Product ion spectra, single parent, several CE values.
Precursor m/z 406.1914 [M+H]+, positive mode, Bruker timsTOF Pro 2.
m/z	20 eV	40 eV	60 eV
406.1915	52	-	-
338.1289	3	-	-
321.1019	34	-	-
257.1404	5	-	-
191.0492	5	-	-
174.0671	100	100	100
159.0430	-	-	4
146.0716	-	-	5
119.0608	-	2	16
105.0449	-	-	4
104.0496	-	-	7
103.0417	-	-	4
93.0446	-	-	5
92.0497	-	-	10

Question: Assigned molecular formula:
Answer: C19H27N5O3S
Question: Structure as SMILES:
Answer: Cn1ncc(C(=O)N2CCCC(S(=O)(=O)NC3CCCC3)C2)c1-n1cccc1
